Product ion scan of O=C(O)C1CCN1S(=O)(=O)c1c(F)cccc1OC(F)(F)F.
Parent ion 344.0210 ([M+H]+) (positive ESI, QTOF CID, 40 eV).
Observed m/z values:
- dominant (> 30 %): 110.0170 129.0152 176.9825 242.9739
- intermediate (5–30 %): 101.0206 113.0206 127.0363 132.9924 141.0270 193.0279 226.9789
- minor (≤ 5 %): 160.9873 206.0231
Ion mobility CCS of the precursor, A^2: 158.1
